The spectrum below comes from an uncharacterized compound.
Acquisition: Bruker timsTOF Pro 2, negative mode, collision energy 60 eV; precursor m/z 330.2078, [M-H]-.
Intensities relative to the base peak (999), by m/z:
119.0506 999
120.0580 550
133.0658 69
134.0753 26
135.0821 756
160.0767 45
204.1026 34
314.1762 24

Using [M-H]-, the arithmetic 330.2078 + 1.0073 gives 331.2151 Da for M.
Elemental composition C20H29NO3 (+1.0 ppm, RDBE 7), picked from 14 formulas within 10 ppm.
Diagnostic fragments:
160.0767 C10H10NO-, loss of C10H18O2
135.0821 C9H11O-, loss of C11H17NO2
133.0658 C9H9O-, loss of C11H19NO2
120.0580 C8H8O-, loss of C12H20NO2
119.0506 C8H7O-, loss of C12H21NO2
Assigned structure CC(C)c1ccc(C(=O)N2CCCC2C2CCCCC2O)c(O)c1; molecular formula C20H29NO3.
